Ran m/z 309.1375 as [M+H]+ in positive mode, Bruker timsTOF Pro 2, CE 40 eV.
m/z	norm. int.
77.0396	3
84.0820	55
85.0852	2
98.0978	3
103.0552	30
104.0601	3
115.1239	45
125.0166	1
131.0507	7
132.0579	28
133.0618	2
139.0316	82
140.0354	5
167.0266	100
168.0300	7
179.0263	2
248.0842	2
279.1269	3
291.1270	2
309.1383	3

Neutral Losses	CH2O (formaldehyde) to 279.1269
Formula	C16H21ClN2O2
Smiles	C1(C(=O)N2CCC(CNC)C2)COc2ccc(Cl)cc2C1
